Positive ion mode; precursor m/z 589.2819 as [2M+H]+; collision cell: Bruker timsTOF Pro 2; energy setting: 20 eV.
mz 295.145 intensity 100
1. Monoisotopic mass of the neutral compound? 294.1368
2. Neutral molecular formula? C18H18N2O2
